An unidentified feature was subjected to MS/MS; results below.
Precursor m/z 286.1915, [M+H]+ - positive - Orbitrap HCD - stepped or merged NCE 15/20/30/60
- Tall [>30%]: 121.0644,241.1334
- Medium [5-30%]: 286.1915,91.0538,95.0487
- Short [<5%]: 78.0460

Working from [M+H]+: M = 286.1915 - 1.0073 = 285.1842 Da.
At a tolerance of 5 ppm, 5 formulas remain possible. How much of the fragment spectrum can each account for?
C17H23N3O +0.4 ppm, 100%
C9H25ClFN7 -0.6 ppm, 30%
C7H21F2N9O +1.8 ppm, 93%
C14H24FN3O2 -3.6 ppm, 71%
C12H23F4N3 +5.0 ppm, 30%
The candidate C17H23N3O wins on explained fragment intensity; error +0.4 ppm, RDBE 8.
Fragment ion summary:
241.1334 C15H17N2O+, loss of dimethylamine or ethylamine (C2H7N)
121.0644 C8H9O+, loss of C9H15N3; methoxybenzyl
95.0487 C6H7O+, loss of C11H17N3
91.0538 C7H7+, loss of C10H17N3O; benzyl/tropylium
Structural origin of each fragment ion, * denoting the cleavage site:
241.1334 *CCN(Cc1ccc(OC)cc1)c1ccccn1
121.0644 *Cc1ccc(OC)cc1
95.0487 *Oc1ccc(*)cc1
91.0538 *Cc1ccc(*)cc1
Best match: Mepyramine (C17H23N3O), SMILES n1ccccc1N(CCN(C)C)Cc1ccc(OC)cc1
Which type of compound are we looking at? Benzene and substituted derivatives / Benzylamines
